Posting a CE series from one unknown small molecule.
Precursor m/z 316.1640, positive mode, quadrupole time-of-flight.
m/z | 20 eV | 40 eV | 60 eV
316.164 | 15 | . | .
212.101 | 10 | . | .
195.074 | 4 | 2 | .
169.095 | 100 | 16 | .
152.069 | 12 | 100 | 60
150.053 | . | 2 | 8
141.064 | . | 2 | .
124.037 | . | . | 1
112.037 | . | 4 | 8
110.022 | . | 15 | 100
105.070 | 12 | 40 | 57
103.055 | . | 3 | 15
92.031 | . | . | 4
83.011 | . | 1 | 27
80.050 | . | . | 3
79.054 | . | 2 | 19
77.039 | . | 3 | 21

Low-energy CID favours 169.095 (C6H12F3N2+), whereas high-energy CID favours 110.022 (C3H3F3N+).
Question: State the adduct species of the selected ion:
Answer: [M+H]+
Question: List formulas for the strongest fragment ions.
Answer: 169.095 C6H12F3N2+, 152.069 C6H9F3N+, 110.022 C3H3F3N+, 105.070 C8H9+, 103.055 C8H7+, 83.011 C2H2F3+, 79.054 C6H7+, 77.039 C6H5+
Question: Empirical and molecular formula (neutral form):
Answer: C15H20F3N3O
Question: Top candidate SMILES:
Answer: C1CN(CC(F)(F)F)CC1NC(=O)NC(C)c1ccccc1
